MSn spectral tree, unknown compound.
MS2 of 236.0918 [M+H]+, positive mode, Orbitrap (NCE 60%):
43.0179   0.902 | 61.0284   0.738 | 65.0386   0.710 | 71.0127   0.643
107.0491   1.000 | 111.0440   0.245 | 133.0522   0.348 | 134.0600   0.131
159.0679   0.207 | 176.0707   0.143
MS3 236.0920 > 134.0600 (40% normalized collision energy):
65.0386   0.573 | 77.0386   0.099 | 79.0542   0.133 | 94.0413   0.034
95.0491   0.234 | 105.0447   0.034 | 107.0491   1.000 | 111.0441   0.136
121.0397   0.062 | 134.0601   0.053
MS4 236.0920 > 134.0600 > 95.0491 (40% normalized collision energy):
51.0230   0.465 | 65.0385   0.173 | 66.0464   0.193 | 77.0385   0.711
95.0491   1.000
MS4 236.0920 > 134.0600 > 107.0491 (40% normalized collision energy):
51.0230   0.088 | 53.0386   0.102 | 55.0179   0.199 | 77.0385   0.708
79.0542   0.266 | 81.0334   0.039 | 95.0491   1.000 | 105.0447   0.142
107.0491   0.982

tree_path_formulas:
C12H14NO4+ -(C4H6O3)-> C8H8NO+ -(C2HN)-> C6H7O+
C12H14NO4+ -(C4H6O3)-> C8H8NO+ -(CHN)-> C7H7O+
Elemental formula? C12H13NO4. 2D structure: COC(=O)CC1CC(c2ccc(O)cc2)=NO1. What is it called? 3-(4-HYDROXYPHENYL)-4,5-DIHYDRO-5-ISOXAZOLE-ACETIC ACID METHYL ESTER.
